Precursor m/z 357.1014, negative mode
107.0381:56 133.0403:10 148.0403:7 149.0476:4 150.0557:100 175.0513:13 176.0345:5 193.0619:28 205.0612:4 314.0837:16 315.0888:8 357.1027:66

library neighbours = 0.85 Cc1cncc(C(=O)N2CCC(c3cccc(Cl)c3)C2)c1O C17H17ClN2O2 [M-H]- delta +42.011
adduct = [M-H]-
formula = C19H19ClN2O3
precursor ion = C19H18ClN2O3-
fragments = 314.0837 C17H15ClN2O2-, 193.0619 C9H9N2O3-, 175.0513 C9H7N2O2-, 150.0557 C8H8NO2-, 133.0403 C7H5N2O-
smiles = CC(=O)Nc1ccc(O)c(C(=O)NCC2(c3cccc(Cl)c3)CC2)c1
name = N-{[1-(3-chlorophenyl)cyclopropyl]methyl}-5-acetamido-2-hydroxybenzamide
instrument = Bruker timsTOF Pro 2
collision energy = 40 eV
ccs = 192.0
